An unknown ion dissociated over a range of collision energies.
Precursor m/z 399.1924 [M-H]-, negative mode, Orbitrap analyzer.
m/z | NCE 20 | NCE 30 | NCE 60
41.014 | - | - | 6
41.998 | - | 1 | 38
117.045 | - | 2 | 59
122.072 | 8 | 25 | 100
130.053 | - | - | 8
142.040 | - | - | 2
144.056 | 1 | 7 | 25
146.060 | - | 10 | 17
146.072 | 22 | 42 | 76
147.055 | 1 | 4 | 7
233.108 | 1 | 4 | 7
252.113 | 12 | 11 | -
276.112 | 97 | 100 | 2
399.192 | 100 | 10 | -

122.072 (C6H8N3-) becomes the base peak at high energy, while 399.192 (C23H23N6O-) holds that role at low energy.
Write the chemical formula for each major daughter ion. 276.112 C17H14N3O-, 252.113 C15H14N3O-, 146.072 C8H8N3-, 146.060 C9H8NO-, 144.056 C8H6N3-, 122.072 C6H8N3-, 117.045 C7H5N2-, 41.998 CNO-. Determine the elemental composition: C23H24N6O. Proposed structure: Cc1cc(C)nc(NC(Cc2ccccc2)C(=O)NCc2nc3ccccc3[nH]2)n1.
